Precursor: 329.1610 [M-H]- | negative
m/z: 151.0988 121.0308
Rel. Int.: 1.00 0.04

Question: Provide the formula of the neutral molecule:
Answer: C17H22N4O3
Question: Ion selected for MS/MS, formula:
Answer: C17H21N4O3-
Question: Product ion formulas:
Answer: 151.0988 C7H11N4-, 121.0308 C7H5O2-
Question: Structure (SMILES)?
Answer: COc1cccc(OC)c1CC(=O)N1CCCCC1c1nc[nH]n1
Question: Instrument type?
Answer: Bruker timsTOF Pro 2
Question: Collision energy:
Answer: 20/40/60 eV combined
Question: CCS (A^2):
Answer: 186.1
